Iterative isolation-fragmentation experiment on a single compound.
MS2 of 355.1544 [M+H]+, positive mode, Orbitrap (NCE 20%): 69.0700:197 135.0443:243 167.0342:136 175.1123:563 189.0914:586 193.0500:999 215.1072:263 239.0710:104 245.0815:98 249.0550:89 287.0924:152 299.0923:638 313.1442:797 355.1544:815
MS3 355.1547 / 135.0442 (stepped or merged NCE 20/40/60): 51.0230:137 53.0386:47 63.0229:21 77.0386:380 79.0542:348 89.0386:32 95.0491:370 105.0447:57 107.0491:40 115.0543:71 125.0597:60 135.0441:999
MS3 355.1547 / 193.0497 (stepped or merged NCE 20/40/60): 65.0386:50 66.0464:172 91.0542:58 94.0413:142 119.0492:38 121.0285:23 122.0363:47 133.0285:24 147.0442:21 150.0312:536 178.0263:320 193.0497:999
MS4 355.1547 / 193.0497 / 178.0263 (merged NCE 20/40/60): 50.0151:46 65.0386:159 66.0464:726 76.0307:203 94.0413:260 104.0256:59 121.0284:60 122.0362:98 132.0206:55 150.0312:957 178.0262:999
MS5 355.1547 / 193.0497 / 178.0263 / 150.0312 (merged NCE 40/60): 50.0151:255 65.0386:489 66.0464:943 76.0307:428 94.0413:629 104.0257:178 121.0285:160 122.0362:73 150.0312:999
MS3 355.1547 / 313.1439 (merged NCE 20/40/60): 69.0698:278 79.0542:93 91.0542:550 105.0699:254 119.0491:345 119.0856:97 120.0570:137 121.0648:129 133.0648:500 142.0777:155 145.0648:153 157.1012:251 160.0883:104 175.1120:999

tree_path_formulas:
C21H23O5+, minus C13H16O3 gives C8H7O2+
C21H23O5+, minus C11H14O gives C10H9O4+, minus CH3 gives C9H6O4+, minus CO gives C8H6O3+
C21H23O5+, minus C2H2O gives C19H21O4+
1. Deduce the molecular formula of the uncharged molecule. C21H22O5
2. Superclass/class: Chalcones and dihydrochalcones
3. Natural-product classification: Shikimates and Phenylpropanoids; Flavonoids; Chalcones
4. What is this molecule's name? Licochalcone D
5. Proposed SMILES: COc1c(C=CC(=O)c2ccc(O)c(CC=C(C)C)c2)ccc(O)c1O
6. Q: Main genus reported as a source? Glycyrrhiza
